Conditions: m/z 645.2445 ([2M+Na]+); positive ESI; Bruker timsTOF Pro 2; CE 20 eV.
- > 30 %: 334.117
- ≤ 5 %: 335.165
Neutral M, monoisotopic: 311.1270. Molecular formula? C17H17N3O3. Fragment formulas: 334.117 C17H17N3NaO3+.
